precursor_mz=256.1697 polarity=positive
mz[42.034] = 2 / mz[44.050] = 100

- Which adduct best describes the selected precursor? [M+H]+
- How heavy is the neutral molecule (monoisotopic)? 255.1623
- Possible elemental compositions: C17H21NO (+0.4 ppm), C9H23ClFN5 (-0.7 ppm), C7H19F2N7O (+2.0 ppm), C14H22FNO2 (-4.1 ppm)
- Best-fit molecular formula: C17H21NO
- Identify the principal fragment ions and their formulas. 44.050 C2H6N+
- Class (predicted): Phenol ethers
- Contained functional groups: secondary amine, benzene ring
- Give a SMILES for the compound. c1(OC(CCNC)c2ccccc2)ccccc1C
- So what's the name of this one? Atomoxetine
- MS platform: Orbitrap ID-X
- Which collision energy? NCE 20
